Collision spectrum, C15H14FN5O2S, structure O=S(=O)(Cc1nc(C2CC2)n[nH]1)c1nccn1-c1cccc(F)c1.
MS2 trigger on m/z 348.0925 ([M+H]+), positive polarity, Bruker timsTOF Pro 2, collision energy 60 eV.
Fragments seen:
add_peak(68.0500, 49)
add_peak(83.0298, 10)
add_peak(95.0296, 22) C6H4F+
add_peak(109.0451, 64) C7H6F+
add_peak(111.0246, 10)
add_peak(122.0403, 65)
add_peak(122.0714, 23) C6H8N3+
add_peak(123.0478, 29)
add_peak(123.0794, 18)
add_peak(134.0405, 13)
add_peak(135.0476, 22)
add_peak(136.0560, 33)
add_peak(138.0672, 9)
add_peak(150.0354, 52)
add_peak(154.0127, 9)
add_peak(161.0167, 10) C8H5N2S+
add_peak(163.0670, 100) C9H8FN2+
add_peak(175.0672, 6)
add_peak(181.0227, 11) C8H6FN2S+
add_peak(192.0153, 7) C9H5FN2S+
